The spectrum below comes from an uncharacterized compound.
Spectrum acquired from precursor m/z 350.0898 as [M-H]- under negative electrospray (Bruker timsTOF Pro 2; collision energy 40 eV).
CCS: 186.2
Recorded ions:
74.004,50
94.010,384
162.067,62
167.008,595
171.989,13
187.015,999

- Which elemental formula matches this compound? C15H15F2N5OS
- Annotated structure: Cn1nc(C(F)F)c2cc(C(=O)NC3CCc4[nH]ncc4C3)sc21
